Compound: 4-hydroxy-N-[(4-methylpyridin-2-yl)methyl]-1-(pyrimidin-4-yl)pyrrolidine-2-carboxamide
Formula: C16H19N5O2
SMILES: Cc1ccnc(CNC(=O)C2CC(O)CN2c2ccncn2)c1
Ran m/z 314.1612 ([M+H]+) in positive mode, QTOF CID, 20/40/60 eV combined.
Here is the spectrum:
mass_to_charge <- c(164.083, 146.072, 192.077, 314.161, 136.088, 108.056, 120.056, 119.061, 79.029, 68.050, 121.077)
relInt <- c(100, 55, 45, 15, 14, 8, 6, 4, 3, 2, 2)
annotation <- c("C8H10N3O+", "C8H8N3+", "C9H10N3O2+", "C16H20N5O2+", "C7H10N3+", "C5H6N3+", "C6H6N3+", "C7H7N2+", "C4H3N2+", "C4H6N+", "C7H9N2+")
Collision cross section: 172.9
